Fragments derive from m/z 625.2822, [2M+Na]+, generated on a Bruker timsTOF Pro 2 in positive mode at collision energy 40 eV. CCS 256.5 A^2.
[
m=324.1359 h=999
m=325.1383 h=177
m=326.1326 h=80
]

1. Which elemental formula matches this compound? C13H23N3O3S
